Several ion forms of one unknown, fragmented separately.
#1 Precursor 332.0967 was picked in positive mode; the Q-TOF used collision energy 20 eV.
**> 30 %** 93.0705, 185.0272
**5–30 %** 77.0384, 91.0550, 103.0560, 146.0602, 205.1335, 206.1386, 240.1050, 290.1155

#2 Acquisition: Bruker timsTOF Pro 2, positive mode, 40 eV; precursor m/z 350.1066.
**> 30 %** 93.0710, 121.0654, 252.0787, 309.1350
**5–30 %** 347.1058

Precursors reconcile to 349.1000 from 332.0967 as [M+H-H2O]+, 349.0993 from 350.1066 as [M+H]+.
1. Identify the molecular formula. C17H19NO5S
2. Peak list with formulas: from the [M+H]+ precursor, 121.0654 C8H9O+, 93.0710 C7H9+
3. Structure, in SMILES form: COc1ccc(C)cc1S(=O)(=O)NCc1ccccc1CC(=O)O
4. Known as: 2-{2-[(2-methoxy-5-methylbenzenesulfonamido)methyl]phenyl}acetic acid
